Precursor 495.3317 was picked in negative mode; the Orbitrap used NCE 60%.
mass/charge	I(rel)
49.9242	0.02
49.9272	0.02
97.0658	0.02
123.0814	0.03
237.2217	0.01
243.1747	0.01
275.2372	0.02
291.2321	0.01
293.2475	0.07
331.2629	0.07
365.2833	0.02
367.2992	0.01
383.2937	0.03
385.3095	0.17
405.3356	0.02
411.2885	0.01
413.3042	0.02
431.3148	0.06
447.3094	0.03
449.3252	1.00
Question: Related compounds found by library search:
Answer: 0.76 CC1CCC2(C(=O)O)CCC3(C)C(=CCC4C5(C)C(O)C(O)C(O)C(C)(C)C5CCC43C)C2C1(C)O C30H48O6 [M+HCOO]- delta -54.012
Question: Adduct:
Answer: [M+HCOO]-
Question: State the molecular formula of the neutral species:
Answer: C27H46O5
Question: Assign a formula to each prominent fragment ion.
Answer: 449.3252 C27H45O5-, 431.3148 C27H43O4-, 385.3095 C26H41O2-, 331.2629 C22H35O2-, 293.2475 C19H33O2-
Question: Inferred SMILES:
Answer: C1C2C(C(O)C(CC)C3CC(O)CCC32C)C2CCC(C(C)CC(C)C(=O)O)C2(C)C1O
